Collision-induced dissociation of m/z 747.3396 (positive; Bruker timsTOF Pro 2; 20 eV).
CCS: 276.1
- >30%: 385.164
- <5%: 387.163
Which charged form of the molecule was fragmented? [2M+Na]+. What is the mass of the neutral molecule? 362.1743. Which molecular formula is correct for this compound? C21H22N4O2. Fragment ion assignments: 385.164 C21H22N4NaO2+.
